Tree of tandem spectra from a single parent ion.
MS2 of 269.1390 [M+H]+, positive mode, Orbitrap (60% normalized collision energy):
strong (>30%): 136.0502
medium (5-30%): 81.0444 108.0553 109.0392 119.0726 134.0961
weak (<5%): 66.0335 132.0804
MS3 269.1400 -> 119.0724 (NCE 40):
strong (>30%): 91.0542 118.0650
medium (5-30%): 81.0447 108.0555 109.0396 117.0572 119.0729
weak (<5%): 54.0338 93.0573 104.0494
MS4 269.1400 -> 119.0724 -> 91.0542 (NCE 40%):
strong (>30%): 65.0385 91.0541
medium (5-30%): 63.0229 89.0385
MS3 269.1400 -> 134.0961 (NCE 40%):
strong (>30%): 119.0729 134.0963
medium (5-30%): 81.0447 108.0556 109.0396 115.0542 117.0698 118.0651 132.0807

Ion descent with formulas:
C15H17N4O+ -(C7H8N3O)-> C8H9N+ -(CH2N)-> C7H7+
C15H17N4O+ -(C6H5N3O)-> C9H12N+
Formula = C15H16N4O
Smiles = Cc1ccc2c(c1)CCN2C(=O)Nc1cnc(C)nc1
